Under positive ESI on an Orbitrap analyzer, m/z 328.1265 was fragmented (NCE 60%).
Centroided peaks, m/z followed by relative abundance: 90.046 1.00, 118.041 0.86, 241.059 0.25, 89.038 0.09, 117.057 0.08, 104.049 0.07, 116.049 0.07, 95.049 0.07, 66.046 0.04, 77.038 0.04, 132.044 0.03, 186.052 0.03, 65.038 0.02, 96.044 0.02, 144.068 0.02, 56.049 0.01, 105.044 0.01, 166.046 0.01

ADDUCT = [M+H]+
FORMULA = C15H16F3N3O2
GROUPS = secondary amine; benzene ring; trifluoromethyl
SMILES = FC(F)(F)Cc1noc(-c2cccc(CNC3CCOC3)c2)n1
